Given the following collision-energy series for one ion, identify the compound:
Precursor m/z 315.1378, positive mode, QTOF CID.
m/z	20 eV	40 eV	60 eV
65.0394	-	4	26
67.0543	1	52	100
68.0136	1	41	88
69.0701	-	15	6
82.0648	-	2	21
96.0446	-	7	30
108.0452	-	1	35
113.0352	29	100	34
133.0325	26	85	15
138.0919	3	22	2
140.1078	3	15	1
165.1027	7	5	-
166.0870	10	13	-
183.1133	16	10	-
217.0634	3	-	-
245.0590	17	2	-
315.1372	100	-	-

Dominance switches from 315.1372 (C14H23N2O4S+) to 67.0543 (C5H7+) across the collision energy range.
Question: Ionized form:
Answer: [M+H]+
Question: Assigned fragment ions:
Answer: 245.0590 C9H13N2O4S+; 183.1133 C9H15N2O2+; 166.0870 C9H12NO2+; 140.1078 C8H14NO+; 138.0919 C8H12NO+; 133.0325 C5H9O2S+; 113.0352 C4H5N2O2+; 108.0452 C6H6NO+
Question: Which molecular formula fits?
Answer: C14H22N2O4S
Question: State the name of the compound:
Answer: N-(1,1-dioxo-1lambda6-thian-4-yl)-3-(pentan-3-yl)-1,2-oxazole-5-carboxamide
Question: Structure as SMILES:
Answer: C1CC(NC(=O)c2cc(C(CC)CC)no2)CCS1(=O)=O
